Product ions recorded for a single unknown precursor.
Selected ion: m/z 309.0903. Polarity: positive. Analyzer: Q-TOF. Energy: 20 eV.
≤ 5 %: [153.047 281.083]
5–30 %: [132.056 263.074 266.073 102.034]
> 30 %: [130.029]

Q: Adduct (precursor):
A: [M+H]+
Q: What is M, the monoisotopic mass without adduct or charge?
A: 308.0822
Q: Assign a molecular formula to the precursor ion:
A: C15H10FN6O+
Q: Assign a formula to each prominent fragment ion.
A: 130.029 C8H4NO+, 102.034 C7H4N+
Q: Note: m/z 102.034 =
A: C7H4N+
Q: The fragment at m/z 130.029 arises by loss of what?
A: C7H6FN5
Q: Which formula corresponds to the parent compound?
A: C15H9FN6O
Q: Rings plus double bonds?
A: 14
Q: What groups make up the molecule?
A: amide; nitrile; benzene ring; aryl fluoride
Q: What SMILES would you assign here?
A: N#Cc1ccc(C(=O)Nc2cc(-n3cnnn3)ccc2F)cc1
